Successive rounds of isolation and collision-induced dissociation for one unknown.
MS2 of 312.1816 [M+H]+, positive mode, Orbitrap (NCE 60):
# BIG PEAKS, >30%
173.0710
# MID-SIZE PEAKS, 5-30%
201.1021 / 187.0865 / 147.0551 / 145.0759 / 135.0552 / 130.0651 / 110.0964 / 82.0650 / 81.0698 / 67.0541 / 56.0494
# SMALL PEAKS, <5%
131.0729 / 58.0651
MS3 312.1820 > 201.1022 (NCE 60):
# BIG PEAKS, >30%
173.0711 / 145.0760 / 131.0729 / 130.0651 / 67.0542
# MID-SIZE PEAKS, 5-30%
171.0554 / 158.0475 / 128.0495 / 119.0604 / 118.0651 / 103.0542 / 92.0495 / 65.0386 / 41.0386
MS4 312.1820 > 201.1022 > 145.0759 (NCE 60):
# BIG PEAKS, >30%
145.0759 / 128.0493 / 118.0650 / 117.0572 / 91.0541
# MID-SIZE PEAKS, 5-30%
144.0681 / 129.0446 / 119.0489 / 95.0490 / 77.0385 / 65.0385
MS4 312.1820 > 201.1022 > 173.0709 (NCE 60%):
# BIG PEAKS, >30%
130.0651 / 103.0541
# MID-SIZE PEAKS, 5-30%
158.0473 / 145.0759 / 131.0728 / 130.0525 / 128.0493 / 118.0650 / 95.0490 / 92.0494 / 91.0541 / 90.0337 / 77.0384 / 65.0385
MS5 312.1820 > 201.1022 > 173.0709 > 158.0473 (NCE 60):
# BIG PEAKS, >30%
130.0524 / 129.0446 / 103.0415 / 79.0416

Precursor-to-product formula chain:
C17H22N5O+ -(C5H9N3)-> C12H13N2O+ -(C3H4O)-> C9H9N2+
C17H22N5O+ -(C5H9N3)-> C12H13N2O+ -(C2H4)-> C10H9N2O+ -(CH3)-> C9H6N2O+
formula	C17H21N5O
smiles	O=c1[nH]c2ccccc2n1C1CCN(CCn2cccn2)CC1
